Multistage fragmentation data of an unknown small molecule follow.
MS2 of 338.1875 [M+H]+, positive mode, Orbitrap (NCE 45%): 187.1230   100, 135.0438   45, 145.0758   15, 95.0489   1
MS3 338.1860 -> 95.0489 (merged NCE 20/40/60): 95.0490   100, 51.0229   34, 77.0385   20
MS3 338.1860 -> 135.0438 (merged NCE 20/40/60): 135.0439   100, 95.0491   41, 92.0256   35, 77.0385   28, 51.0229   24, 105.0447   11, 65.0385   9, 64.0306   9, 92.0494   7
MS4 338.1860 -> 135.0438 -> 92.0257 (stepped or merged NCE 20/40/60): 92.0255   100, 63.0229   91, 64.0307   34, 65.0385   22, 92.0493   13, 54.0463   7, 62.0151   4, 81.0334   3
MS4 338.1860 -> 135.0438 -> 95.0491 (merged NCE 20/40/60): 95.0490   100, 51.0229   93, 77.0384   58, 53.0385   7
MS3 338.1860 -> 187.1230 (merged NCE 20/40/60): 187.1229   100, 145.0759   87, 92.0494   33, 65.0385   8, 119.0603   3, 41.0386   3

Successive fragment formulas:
C20H24N3O2+ -(C14H17N3O)-> C6H7O+
C20H24N3O2+ -(C12H17N3)-> C8H7O2+ -(C2H3O)-> C6H4O+
C20H24N3O2+ -(C12H17N3)-> C8H7O2+ -(C2O)-> C6H7O+
C20H24N3O2+ -(C8H9NO2)-> C12H15N2+
Formula: C20H23N3O2
Smiles: CCCn1c(CCNC(=O)c2ccccc2OC)nc2ccccc21
